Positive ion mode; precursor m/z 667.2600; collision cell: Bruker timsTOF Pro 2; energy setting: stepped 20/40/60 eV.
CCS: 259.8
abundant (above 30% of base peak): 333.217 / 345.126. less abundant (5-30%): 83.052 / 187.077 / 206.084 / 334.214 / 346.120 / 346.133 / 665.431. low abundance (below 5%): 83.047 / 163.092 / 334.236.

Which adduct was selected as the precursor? [2M+Na]+. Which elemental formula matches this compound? C16H22N2O3S. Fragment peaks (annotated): 163.092 C6H15N2OS+. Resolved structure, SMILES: C(CS(=O)(=O)c1ccc2c(c1)CCC2)C(=O)N1CCC(N)C1.
